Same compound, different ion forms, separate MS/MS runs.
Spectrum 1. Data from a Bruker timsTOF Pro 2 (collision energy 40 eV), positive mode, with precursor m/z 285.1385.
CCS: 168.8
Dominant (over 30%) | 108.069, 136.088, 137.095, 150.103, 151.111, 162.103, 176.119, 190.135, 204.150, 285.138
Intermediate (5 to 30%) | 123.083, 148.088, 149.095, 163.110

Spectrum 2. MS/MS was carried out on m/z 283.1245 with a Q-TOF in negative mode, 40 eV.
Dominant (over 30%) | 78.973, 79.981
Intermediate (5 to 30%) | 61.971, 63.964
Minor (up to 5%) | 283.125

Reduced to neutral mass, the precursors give 284.1312 from 285.1385 as [M+H]+; 284.1318 from 283.1245 as [M-H]-.
formula: C12H20N4O2S
fragments: from the [M+H]+ precursor, 204.150 C12H18N3+; 176.119 C10H14N3+; 150.103 C8H12N3+; 136.088 C7H10N3+; 108.069 C6H8N2+
smiles: S(N)(=O)(=O)CC1CCN(c2cc(C)nc(C)n2)CC1
name: [1-(2,6-dimethylpyrimidin-4-yl)piperidin-4-yl]methanesulfonamide
